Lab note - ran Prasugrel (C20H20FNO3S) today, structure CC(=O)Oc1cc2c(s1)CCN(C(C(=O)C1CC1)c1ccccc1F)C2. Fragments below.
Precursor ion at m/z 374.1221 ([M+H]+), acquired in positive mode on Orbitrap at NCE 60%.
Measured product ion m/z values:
# above 30% of base peak
109.045,149.076,177.071
# 5-30%
129.070,135.060,147.060,149.040
# below 5%
134.053
